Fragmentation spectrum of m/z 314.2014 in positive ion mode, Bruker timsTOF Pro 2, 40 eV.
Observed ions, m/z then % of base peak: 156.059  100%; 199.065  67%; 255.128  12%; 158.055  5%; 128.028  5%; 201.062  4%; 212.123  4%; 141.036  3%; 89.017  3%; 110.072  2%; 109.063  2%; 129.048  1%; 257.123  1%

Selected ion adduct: [M+H]+. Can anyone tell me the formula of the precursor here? C14H28N5OS+. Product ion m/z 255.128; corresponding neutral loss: C3H9N. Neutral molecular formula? C14H27N5OS. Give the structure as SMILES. CSc1nnc(CCCNC(=O)NC(C)C)n1CC(C)C. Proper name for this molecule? 1-{3-[4-(2-methylpropyl)-5-(methylsulfanyl)-4H-1,2,4-triazol-3-yl]propyl}-3-(propan-2-yl)urea.
